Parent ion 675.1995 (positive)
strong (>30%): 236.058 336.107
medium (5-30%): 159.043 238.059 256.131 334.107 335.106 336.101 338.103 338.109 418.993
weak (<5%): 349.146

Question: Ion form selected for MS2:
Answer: [2M+H]+
Question: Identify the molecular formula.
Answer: C14H18F3NO3S
Question: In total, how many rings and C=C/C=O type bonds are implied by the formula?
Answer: 5
Question: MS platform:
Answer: Bruker timsTOF Pro 2
Question: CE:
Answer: 40 eV
Question: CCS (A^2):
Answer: 232.2
